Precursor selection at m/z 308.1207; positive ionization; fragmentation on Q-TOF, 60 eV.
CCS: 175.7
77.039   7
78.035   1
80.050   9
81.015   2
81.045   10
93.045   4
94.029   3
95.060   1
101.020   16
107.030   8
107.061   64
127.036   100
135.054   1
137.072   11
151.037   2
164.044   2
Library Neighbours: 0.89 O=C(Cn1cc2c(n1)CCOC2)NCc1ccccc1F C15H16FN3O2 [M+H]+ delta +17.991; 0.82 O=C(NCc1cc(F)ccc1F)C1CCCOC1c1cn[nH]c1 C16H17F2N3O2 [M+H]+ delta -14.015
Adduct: [M+H]+
Neutral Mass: 307.1132
Formula: C15H15F2N3O2
Fragments: 127.036 C7H5F2+; 107.061 C6H7N2+; 93.045 C5H5N2+; 81.045 C4H5N2+; 77.039 C6H5+
Groups: amide, benzene ring, pyrazole, aryl fluoride
Smiles: O=C(Cn1cc2c(n1)CCOC2)NCc1cc(F)cc(F)c1
